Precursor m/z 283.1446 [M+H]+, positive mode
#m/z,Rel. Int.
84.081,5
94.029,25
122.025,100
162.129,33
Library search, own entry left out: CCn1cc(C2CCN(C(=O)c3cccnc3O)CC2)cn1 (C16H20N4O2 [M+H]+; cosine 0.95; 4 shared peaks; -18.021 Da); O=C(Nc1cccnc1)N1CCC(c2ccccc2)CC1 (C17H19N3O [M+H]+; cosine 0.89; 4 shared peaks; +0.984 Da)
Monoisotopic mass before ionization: 282.1368
Which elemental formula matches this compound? C17H18N2O2
Formula, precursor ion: C17H19N2O2+
In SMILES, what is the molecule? O=C(c1cccnc1O)N1CCC(c2ccccc2)CC1
MS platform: Bruker timsTOF Pro 2
CE: 40 eV
CCS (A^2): 169.2
